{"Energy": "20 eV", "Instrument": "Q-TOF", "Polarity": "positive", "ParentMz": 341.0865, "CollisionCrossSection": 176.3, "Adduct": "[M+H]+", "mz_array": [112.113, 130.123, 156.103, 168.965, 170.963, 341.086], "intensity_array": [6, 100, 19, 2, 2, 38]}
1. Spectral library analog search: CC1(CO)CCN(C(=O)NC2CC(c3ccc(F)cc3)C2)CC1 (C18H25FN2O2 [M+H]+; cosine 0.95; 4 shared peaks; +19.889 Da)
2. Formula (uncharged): C15H21BrN2O2
3. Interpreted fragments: 156.103 C8H14NO2+; 130.123 C7H16NO+; 112.113 C7H14N+
4. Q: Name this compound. N-[(4-bromophenyl)methyl]-4-(hydroxymethyl)-4-methylpiperidine-1-carboxamide
5. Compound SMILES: CC1(CO)CCN(C(=O)NCc2ccc(Br)cc2)CC1
